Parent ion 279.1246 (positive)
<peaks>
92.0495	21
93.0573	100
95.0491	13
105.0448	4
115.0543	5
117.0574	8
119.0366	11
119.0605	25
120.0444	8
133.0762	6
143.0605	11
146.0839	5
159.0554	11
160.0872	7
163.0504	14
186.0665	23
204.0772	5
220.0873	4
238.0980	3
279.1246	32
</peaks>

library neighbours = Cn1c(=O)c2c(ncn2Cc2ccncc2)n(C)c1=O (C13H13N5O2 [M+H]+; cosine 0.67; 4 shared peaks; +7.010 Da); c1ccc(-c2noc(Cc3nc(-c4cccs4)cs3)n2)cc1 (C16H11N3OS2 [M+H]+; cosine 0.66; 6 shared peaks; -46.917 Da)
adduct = [M+H]+
formula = C16H14N4O
smiles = CC1=NN(c2ccccc2)C(=O)C1N=Nc1ccccc1
instrument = Orbitrap ID-X
collision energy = NCE 30
